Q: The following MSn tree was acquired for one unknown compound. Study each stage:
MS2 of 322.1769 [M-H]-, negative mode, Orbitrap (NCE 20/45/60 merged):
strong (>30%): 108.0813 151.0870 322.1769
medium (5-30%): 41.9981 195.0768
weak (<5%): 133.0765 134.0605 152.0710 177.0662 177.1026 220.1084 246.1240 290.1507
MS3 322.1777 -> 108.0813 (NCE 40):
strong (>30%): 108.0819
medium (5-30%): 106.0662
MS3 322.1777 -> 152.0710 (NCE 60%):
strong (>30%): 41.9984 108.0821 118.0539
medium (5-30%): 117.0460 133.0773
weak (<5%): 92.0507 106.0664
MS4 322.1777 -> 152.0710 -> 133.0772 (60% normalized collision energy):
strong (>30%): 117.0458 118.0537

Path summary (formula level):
C16H24N3O4- -(C9H14N2O4)-> C7H10N-
C16H24N3O4- -(C8H14N2O2)-> C8H10NO2-
1. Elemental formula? C16H25N3O4
2. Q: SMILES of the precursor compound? CCc1c(C(=O)N2CCOCC2CCOC)[nH]c(C)c1C(N)=O
